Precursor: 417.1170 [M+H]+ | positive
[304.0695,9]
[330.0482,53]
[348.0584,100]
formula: C20H15F3N4O3
fragments: 348.0584 C19H8F2N3O2+, 330.0482 C16H7F3N3O2+, 304.0695 C15H9F3N3O+
class: Diazanaphthalenes / Naphthyridines
smiles: NC1C2CN(c3nc4c(cc3F)c(=O)c(C(=O)O)cn4-c3ccc(F)cc3F)CC12
name: Trovafloxacin
instrument: Orbitrap ID-X
collision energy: 45% (normalized)
